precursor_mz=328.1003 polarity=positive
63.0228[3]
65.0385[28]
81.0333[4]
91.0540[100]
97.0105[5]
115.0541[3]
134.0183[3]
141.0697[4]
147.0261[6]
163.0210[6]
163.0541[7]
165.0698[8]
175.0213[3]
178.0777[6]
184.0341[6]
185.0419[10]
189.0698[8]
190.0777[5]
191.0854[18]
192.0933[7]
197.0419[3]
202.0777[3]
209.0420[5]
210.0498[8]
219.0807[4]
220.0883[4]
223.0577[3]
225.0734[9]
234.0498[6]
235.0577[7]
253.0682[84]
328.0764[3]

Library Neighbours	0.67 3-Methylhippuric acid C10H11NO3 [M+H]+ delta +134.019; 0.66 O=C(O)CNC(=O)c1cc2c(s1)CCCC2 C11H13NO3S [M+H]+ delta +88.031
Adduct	[M+H]+
Candidate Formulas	C18H17NO3S (+0.3 ppm), C8H13ClF3N9 (-1.3 ppm), C13H24Cl2NO2P (+2.6 ppm); 32 CHNOPSFCl formulas within 5 ppm
Formula	C18H17NO3S
Fragments	163.0210 C9H7OS+; 147.0261 C9H7S+; 134.0183 C8H6S+; 97.0105 C5H5S+; 91.0540 C7H7+
Rdbe	11
Smiles	O=C(COCc1ccccc1)NCc1cc(-c2ccoc2)cs1
Instrument	Orbitrap ID-X, MSn scans merged into one pseudo-MS2
Collision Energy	merged NCE 15/20/40/60
